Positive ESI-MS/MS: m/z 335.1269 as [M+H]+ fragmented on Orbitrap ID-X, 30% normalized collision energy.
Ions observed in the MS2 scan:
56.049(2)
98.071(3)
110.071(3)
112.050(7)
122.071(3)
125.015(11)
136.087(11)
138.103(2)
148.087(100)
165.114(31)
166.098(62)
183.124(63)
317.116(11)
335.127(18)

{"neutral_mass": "334.1197", "fragments": "183.124 C8H15N4O+, 166.098 C8H12N3O+, 148.087 C8H10N3+", "diagnostic_ions": "125.015 = chlorobenzyl", "formula": "C16H19ClN4O2", "smiles": "Cc1nc(C2CCC(CNC(=O)Cc3ccccc3Cl)O2)n[nH]1"}
